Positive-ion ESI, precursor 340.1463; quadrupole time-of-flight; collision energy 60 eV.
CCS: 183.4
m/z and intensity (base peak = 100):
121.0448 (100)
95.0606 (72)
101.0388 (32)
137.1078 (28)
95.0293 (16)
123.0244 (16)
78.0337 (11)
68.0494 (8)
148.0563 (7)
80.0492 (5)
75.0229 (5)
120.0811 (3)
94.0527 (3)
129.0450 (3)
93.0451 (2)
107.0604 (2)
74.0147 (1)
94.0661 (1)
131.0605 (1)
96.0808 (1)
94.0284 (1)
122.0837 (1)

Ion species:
[M+H]+
Q: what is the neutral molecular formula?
C19H18FN3O2
Deduced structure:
CC(C)N(C(=O)Cc1coc(-c2ccc(F)cc2)n1)c1cccnc1
